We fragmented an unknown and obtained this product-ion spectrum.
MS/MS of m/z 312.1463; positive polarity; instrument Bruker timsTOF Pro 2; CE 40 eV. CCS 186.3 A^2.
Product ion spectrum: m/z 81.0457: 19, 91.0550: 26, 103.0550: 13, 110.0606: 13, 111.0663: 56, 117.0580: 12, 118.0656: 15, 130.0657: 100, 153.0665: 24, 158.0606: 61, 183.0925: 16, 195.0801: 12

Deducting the [M+H]+ adduct from the precursor gives 312.1463 - 1.0073 = 311.1390 Da.
28 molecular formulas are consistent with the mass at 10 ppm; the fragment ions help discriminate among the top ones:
C13H18FN5O3 -1.1 ppm, 77%
C16H17N5O2 +2.6 ppm, 85%
C14H22N3O3P -2.7 ppm, 77%
C11H18ClN9 +5.3 ppm, 74%
C13H21N5O2S -8.3 ppm, 77%
Of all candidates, C16H17N5O2 explains the product ions best (+2.6 ppm, RDBE 11).
Which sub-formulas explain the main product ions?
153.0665 C7H9N2O2+, loss of C9H9N3
110.0606 C6H8NO+, loss of C10H10N4O
91.0550 C7H7+, loss of C9H11N5O2
81.0457 C4H5N2+, loss of C12H13N3O2
Possible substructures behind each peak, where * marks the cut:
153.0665 *C(=O)NCc1cnc(CC)o1
110.0606 *Cc1cnc(CC)o1
91.0550 *c1ccccc1C
Assigned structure CCc1ncc(CNC(=O)c2cn(-c3ccccc3C)nn2)o1; molecular formula C16H17N5O2.
